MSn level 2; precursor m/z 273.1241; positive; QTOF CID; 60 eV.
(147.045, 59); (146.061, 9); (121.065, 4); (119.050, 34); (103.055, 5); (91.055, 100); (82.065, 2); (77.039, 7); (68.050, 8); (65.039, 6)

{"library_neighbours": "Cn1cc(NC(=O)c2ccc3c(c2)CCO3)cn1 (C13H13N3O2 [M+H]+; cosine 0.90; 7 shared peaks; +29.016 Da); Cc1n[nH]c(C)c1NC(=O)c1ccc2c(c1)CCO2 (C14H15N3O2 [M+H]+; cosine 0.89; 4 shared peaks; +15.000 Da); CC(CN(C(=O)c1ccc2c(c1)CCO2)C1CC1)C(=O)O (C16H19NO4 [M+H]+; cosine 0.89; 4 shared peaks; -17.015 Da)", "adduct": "[M+H]+", "candidate_formulas": "C10H19F3N2OS (-0.7 ppm), C15H16N2O3 (+2.7 ppm), C12H20ClF3O (+4.9 ppm), C10H17ClN6O (+5.8 ppm); 27 CHNOPSFCl formulas within 10 ppm", "formula": "C15H16N2O3", "fragments": "147.045 C9H7O2+, 146.061 C9H8NO+, 119.050 C8H7O+, 103.055 C8H7+, 91.055 C7H7+, 77.039 C6H5+, 68.050 C4H6N+, 65.039 C5H5+", "smiles": "Cc1noc(C)c1CNC(=O)c1ccc2c(c1)CCO2"}
